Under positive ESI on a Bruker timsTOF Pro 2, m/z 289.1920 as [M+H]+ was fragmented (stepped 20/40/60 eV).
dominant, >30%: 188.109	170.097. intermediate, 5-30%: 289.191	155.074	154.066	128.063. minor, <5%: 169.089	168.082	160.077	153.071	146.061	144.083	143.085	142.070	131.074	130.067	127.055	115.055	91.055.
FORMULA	C17H24N2O2
SMILES	CCOC1CN(C(=O)c2cc(C)ccc2N2CCCC2)C1
